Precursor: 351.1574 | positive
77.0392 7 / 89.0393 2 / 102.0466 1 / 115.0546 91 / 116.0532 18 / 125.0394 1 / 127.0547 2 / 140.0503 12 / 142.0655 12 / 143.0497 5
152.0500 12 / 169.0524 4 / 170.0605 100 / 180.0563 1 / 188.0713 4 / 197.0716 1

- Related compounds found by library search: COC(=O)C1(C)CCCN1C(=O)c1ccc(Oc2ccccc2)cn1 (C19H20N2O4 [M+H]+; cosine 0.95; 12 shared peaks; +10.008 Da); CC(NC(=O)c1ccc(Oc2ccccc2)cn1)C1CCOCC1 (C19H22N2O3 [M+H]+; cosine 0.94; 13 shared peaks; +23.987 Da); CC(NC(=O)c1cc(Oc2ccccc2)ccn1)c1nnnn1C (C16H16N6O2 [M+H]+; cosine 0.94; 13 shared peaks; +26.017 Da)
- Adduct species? [M+H]+
- Candidate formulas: C10H20ClFN10O (+2.0 ppm), C20H21F3O2 (+2.2 ppm), C18H18N6O2 (+2.9 ppm), C12H20F2N6O4 (-3.7 ppm), C12H25F3N2O4S (+4.0 ppm); 71 CHNOPSFCl formulas within 10 ppm
- Give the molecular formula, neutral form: C18H18N6O2
- What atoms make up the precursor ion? C18H19N6O2+
- Annotated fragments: 170.0605 C11H8NO+, 152.0500 C11H6N+, 142.0655 C10H8N+
- Any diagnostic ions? 77.0392 = phenyl
- Top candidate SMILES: CC(NC(=O)c1cc(Oc2ccccc2)ccn1)c1nnnn1C1CC1
- Instrument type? Bruker timsTOF Pro 2
- CE: 60 eV
- CCS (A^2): 186.7
